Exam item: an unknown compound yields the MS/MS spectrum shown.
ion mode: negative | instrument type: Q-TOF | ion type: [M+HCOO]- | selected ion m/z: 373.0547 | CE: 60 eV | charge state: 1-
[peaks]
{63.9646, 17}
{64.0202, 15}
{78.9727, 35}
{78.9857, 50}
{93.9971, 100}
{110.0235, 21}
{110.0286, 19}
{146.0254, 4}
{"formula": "C13H16N2O4S2", "smiles": "Cc1ccc(CNC(=O)c2ccc(CNS(C)(=O)=O)o2)s1"}
